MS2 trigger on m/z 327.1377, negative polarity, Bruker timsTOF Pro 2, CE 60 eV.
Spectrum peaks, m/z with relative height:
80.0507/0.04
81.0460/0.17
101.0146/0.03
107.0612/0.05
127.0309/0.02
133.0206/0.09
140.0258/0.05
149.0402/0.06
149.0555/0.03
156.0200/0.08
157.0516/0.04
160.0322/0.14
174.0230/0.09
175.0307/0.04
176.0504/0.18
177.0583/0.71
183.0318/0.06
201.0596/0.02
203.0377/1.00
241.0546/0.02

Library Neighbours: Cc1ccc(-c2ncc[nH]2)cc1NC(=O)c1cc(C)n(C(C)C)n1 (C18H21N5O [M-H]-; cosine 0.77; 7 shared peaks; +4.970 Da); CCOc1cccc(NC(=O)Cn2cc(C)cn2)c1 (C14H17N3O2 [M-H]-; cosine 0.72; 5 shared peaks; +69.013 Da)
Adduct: [M-H]-
Neutral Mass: 328.1448
Candidate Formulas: C8H19ClF2N10 (-0.3 ppm), C10H25ClN6O2S (+0.5 ppm), C16H17FN6O (+0.6 ppm), C16H20N6S (-6.2 ppm); 47 CHNOPSFCl formulas within 10 ppm
Formula: C16H17FN6O
Fragments: 203.0377 C9H4FN4O-; 177.0583 C8H6FN4-; 81.0460 C4H5N2-
Groups: amide; benzene ring; pyrazole; aryl fluoride
Name: N-[4-fluoro-3-(1H-1,2,4-triazol-3-yl)phenyl]-5-methyl-1-(propan-2-yl)-1H-pyrazole-3-carboxamide
Smiles: Cc1cc(C(=O)Nc2ccc(F)c(-c3nc[nH]n3)c2)nn1C(C)C
